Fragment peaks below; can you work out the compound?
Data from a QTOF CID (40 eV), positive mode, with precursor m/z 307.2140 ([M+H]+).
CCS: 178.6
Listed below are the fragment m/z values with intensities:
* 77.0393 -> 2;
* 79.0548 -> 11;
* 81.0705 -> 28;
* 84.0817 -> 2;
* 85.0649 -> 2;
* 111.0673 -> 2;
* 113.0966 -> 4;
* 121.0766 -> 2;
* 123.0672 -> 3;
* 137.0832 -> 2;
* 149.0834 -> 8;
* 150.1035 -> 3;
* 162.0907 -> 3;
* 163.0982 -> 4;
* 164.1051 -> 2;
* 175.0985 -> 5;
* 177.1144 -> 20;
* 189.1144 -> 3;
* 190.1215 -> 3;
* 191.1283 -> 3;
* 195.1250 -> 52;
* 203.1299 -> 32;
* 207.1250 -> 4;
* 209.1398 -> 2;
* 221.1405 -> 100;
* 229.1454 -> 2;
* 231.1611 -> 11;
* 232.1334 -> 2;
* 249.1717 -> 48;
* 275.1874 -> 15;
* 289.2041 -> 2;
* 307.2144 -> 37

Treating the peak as [M+H]+ leaves a neutral of 307.2140 - 1.0073 = 306.2067 Da.
Against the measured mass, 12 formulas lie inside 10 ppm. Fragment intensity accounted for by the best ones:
C14H31N2O3P -1.7 ppm, 92%
C15H31ClN2O2 -2.2 ppm, 82%
C16H26N4O2 +3.7 ppm, 100%
C15H30O6 +8.1 ppm, 86%
C9H23FN10O +8.8 ppm, 74%
Consensus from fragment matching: C16H26N4O2 (+3.7 ppm error, RDBE 6).
Identify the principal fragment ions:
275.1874 C15H23N4O+, loss of methanol (CH4O)
249.1717 C13H21N4O+, loss of C3H6O
221.1405 C11H17N4O+, loss of C5H10O
203.1299 C11H15N4+, loss of C5H12O2
195.1250 C9H15N4O+, loss of C7H12O
177.1144 C9H13N4+, loss of C7H14O2
81.0705 C6H9+, loss of C10H18N4O2
Solution: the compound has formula C16H26N4O2 and SMILES C1(C)(C)C(Nc2cc(N3CCCC3CO)ncn2)CC1OC.
